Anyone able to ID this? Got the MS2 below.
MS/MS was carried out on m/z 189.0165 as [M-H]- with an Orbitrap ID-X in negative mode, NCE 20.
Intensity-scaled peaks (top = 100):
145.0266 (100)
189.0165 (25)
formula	C8H5F3O2
name	3-(Trifluoromethyl)benzoic acid
smiles	O=C(O)c1cccc(C(F)(F)F)c1
